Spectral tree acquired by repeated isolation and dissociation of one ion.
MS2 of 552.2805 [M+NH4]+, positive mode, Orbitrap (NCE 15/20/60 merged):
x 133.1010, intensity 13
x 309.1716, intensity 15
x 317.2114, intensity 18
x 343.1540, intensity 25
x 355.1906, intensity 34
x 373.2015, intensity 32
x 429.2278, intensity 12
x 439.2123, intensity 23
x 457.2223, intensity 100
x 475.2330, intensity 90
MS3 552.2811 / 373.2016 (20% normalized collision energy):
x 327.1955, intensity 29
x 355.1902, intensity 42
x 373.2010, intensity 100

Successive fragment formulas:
C28H42NO10+, minus C6H13NO5 gives C22H29O5+
Formula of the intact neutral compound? C28H38O10
Q: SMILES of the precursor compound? C=C1CC2C3(C)C(O)CC(=O)C(C)(C)C3C(O)C(OC(C)=O)C2(C)C2C(=O)OC(C)(C(=O)OC)C(=O)C12C
